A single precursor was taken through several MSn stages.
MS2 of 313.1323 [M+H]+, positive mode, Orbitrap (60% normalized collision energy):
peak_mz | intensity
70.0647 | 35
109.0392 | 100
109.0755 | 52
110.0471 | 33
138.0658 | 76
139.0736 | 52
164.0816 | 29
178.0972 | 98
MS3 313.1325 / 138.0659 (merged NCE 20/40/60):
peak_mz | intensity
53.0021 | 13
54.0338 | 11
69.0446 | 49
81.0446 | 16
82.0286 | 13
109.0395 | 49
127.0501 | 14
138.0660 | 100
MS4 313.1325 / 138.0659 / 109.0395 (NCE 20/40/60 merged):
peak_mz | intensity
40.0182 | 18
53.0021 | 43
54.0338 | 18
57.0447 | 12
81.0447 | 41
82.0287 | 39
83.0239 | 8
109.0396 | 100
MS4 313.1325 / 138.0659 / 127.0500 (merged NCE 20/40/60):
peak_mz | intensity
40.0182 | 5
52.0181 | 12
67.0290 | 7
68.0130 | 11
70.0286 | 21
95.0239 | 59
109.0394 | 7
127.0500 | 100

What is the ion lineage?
C13H21N4O3S+, minus C7H13NO2S gives C6H8N3O+, minus CH3N gives C5H5N2O+
Molecular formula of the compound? C13H20N4O3S. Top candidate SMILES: COc1ccnc(N2CCC(N(C)S(=O)(=O)C3CC3)C2)n1. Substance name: N-[1-(4-methoxypyrimidin-2-yl)pyrrolidin-3-yl]-N-methylcyclopropanesulfonamide.
